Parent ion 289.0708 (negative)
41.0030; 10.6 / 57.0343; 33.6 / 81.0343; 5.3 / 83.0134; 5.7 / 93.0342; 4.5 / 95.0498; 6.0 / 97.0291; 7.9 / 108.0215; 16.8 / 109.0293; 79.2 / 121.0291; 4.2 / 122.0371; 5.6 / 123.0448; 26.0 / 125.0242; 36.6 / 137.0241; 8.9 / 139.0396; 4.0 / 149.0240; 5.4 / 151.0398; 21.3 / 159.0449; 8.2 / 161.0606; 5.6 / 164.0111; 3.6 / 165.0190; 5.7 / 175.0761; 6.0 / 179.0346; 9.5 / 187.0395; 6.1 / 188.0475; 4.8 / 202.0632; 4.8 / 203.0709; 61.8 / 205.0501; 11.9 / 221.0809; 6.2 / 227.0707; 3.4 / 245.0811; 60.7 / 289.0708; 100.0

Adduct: [M-H]-
Neutral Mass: 290.0790
Candidate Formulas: C10H21Cl2FN2S (-2.0 ppm), C8H11FN6O5 (+2.0 ppm), C15H14O6 (-3.3 ppm), C11H16ClFN4S (+4.3 ppm); 24 CHNOPSFCl formulas within 5 ppm
Formula: C15H14O6
Fragments: 245.0811 C14H13O4-; 203.0709 C12H11O3-; 125.0242 C6H5O3-; 109.0293 C6H5O2-; 57.0343 C3H5O-
Rdbe: 9
Class: Flavans
Np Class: Shikimates and Phenylpropanoids; Flavonoids
Groups: phenol, alcohol, benzene ring
Smiles: Oc1cc(O)c2c(c1)OC(c1ccc(O)c(O)c1)C(O)C2
Reported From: Camellia sinensis, Vitis vinifera, Malus pumila and 507 more
Instrument: Orbitrap ID-X, MSn scans merged into one pseudo-MS2
Collision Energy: stepped or merged NCE 20/30/40/60
